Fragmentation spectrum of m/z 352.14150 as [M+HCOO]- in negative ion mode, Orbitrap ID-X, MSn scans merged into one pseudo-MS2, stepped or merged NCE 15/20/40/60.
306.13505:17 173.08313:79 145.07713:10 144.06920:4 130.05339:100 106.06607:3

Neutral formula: C17H17N5O. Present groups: urea; benzene ring. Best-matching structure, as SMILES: Cc1cn(-c2ccc(NC(=O)Nc3ccccc3C)cc2)nn1. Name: DDX3-IN-1.
